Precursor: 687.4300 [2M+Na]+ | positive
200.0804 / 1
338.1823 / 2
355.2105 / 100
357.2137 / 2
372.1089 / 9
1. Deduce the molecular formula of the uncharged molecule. C18H28N4O2
2. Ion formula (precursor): C36H56N8NaO4+
3. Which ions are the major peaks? 355.2105 C18H28N4NaO2+
4. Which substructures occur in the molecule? amide; tertiary amine; pyridine
5. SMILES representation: n1c(C)cccc1NC(=O)CN(C)CC(=O)NC1CCCCCC1
6. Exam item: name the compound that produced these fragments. 2-{[(cycloheptylcarbamoyl)methyl](methyl)amino}-N-(6-methylpyridin-2-yl)acetamide
7. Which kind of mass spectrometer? Bruker timsTOF Pro 2
8. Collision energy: stepped 20/40/60 eV
9. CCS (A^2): 275.8
